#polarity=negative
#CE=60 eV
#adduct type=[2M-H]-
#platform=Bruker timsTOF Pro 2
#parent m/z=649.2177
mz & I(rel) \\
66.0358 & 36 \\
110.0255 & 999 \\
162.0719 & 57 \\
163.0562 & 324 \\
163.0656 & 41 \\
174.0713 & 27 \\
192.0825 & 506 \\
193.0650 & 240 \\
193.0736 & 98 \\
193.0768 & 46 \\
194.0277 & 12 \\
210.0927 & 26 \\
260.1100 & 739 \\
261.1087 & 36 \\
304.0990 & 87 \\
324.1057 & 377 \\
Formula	C16H17F2NO4
Precursor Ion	C32H33F4N2O8-
Rdbe	8
Smiles	O=C(O)C1CC1C(=O)NC1(c2ccc(F)cc2F)CCOCC1
